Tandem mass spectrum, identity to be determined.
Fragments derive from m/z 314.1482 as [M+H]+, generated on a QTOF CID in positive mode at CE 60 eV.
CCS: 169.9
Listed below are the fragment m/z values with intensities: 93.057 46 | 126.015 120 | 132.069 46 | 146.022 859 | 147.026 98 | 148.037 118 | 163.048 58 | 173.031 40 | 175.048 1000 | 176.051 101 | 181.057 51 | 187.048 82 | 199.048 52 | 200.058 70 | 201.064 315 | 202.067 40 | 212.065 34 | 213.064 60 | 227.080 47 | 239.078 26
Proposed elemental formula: C15H18F3N3O
2D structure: O=C(NC1CC1)C1CCN(c2cc(C(F)(F)F)ccn2)CC1
